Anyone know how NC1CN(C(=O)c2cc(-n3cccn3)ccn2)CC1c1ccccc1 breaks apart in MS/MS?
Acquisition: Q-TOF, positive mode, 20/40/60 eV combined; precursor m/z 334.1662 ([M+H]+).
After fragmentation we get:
334.167: 100 [C19H20N5O+]
144.056: 99 [C8H6N3+]
129.070: 24 [C10H9+]
317.140: 23 [C19H17N4O+]
146.097: 19 [C10H12N+]
212.094: 17 [C11H10N5+]
128.062: 17 [C10H8+]
117.070: 15 [C9H9+]
Collision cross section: 182.9
